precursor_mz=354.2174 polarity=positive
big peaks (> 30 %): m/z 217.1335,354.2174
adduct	[M+H-H2O]+
neutral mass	371.2209
candidate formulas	C21H29N3O3 (-0.5 ppm), C13H31ClFN7O2 (-1.3 ppm), C18H36ClF2NS (-4.9 ppm); 20 CHNOPSFCl formulas within 5 ppm
formula	C21H29N3O3
fragments	217.1335 C13H17N2O+
rdbe	9
groups	amide; secondary amine; benzene ring; piperidine
smiles	N(CCc1ccccc1)C(=O)C12CC(CNC(C)=O)(C1)OC21CCNCC1
instrument	Orbitrap ID-X
collision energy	20% (normalized)
